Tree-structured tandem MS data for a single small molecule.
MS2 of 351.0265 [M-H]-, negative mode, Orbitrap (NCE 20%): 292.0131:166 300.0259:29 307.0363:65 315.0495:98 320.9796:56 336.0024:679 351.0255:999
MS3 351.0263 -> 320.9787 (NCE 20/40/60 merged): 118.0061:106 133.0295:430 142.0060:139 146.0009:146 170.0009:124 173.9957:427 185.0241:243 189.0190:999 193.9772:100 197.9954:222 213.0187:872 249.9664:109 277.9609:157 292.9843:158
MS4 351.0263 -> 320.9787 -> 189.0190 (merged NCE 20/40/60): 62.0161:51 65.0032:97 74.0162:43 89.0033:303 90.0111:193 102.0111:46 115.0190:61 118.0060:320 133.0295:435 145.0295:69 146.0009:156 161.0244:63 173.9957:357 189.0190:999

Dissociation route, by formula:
C16H12ClO7- -(C2H6)-> C14H6ClO7- -(C4HClO3)-> C10H5O4-
Elemental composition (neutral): C16H13ClO7
SMILES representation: COC1=C(Cl)C(C)(O)c2c(oc(=O)c3c(O)cc(OC)cc23)C1=O
Name: (1R)-2-chloro-1,7-dihydroxy-3,9-dimethoxy-1-methylbenzo[c]chromene-4,6-dione
Known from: Rhizopycnis vagum
